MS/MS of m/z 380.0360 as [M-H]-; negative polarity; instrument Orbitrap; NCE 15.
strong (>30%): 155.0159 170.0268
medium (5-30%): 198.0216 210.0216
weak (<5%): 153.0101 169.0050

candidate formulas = C15H9F6NO4 (-0.8 ppm), C18H9ClFN5O2 (+1.0 ppm), C17H16ClNO5S (-1.3 ppm), C9H13F5N5O2PS (-3.9 ppm), C8H16Cl2F2N7O2P (-4.1 ppm); 84 CHNOPSFCl formulas within 5 ppm
formula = C17H16ClNO5S
rdbe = 10
groups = ester, ketone, sulfonamide, benzene ring, aryl chloride
smiles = Cc1ccc(S(=O)(=O)NCC(=O)OCC(=O)c2ccccc2Cl)cc1
